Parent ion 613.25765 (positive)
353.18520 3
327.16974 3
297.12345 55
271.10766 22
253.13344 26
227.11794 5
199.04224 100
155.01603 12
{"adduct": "[M+H]+", "candidate_formulas": "C32H40N2O8S (-0.3 ppm), C25H50Cl2O10S (+0.3 ppm), C27H47Cl2FN4O2S2 (+0.4 ppm), C22H44ClF3N6O4S2 (-0.4 ppm); 340 CHNOPSFCl formulas within 5 ppm", "formula": "C32H40N2O8S", "smiles": "Cc1ccc(S(=O)(=O)OCCOCCOCCOc2ccc(C=Cc3ccc(N(C)C(=O)OC(C)(C)C)cc3)cn2)cc1", "instrument": "Orbitrap ID-X", "collision_energy": "NCE 30"}
